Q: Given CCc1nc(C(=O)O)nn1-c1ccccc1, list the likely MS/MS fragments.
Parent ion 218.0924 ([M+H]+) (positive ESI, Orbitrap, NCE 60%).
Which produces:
strong (>30%): 65.038 90.034 95.049 117.045
medium (5-30%): 63.023 77.038 [C6H5+] 89.038 105.044
